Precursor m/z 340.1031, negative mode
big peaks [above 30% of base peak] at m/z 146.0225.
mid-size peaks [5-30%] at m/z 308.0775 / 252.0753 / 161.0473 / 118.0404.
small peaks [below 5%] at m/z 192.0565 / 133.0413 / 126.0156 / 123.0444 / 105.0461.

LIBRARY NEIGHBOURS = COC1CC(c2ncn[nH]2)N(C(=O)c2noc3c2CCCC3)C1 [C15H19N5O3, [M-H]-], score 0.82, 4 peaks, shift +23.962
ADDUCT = [M-H]-
NEUTRAL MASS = 341.1100
CANDIDATE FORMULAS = C14H14F3N5O2 (+1.2 ppm), C12H20FNO9 (-5.4 ppm), C14H26Cl2NO2P (+7.5 ppm), C10H20ClF4N3O3 (-7.5 ppm); 67 CHNOPSFCl formulas within 10 ppm
FORMULA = C14H14F3N5O2
GROUPS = amide, methoxy, pyridine, pyrrolidine, trifluoromethyl
SMILES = COC1CN(C(=O)c2ccncc2C(F)(F)F)CC1c1c[nH]nn1
INSTRUMENT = Bruker timsTOF Pro 2
COLLISION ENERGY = 40 eV
CCS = 171.7
